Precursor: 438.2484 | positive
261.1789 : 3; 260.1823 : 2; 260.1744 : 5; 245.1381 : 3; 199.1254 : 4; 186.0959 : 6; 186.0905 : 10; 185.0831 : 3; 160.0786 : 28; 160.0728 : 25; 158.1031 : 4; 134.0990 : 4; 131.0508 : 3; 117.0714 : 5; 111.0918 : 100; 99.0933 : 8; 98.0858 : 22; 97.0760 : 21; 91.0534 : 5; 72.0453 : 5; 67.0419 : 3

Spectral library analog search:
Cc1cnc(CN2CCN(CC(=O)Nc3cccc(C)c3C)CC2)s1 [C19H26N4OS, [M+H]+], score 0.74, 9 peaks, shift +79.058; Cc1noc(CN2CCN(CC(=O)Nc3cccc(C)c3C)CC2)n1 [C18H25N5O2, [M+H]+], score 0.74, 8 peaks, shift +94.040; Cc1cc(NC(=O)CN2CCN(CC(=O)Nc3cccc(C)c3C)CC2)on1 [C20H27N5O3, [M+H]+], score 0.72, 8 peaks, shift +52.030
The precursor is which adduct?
[M+Na]+
Elemental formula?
C22H33N5O3
Structure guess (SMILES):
Cc1cccc(NC(=O)CN2CCN(CC(=O)NC(=O)NC3CCCC3)CC2)c1C
Name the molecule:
2-(4-{2-[(cyclopentylcarbamoyl)amino]-2-oxoethyl}piperazin-1-yl)-N-(2,3-dimethylphenyl)acetamide
Instrument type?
Bruker timsTOF Pro 2
Energy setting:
60 eV
Collision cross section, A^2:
209.9
